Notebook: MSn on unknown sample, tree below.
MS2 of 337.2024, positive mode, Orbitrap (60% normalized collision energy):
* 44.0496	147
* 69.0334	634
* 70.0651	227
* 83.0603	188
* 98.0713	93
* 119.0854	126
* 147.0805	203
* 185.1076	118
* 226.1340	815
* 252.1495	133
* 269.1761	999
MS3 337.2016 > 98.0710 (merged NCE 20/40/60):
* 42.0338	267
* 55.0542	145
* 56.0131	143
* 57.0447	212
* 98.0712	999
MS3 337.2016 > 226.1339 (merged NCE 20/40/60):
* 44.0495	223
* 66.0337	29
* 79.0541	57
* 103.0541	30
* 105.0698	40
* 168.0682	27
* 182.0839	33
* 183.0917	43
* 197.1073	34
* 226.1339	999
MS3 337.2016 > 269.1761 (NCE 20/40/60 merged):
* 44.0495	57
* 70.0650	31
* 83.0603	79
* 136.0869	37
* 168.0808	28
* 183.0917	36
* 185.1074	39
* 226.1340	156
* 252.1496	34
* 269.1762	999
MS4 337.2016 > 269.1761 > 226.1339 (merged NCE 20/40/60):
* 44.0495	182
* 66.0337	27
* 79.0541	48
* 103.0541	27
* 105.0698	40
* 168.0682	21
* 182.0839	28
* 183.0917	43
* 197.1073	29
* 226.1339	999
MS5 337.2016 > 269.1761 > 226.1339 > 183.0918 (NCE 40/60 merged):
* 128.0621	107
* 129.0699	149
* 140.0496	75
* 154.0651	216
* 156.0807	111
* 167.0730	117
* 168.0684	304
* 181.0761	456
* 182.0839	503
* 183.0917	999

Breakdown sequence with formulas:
C20H25N4O+ -(C6H9NO)-> C14H16N3+
C20H25N4O+ -(C4H4O)-> C16H21N4+ -(C2H5N)-> C14H16N3+ -(C2H5N)-> C12H11N2+
{"adduct": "[M+H]+", "formula": "C20H24N4O", "smiles": "Cc1ccc(-c2ccc(N3CCN(C(=O)C4CC4)CC3)nn2)c(C)c1"}
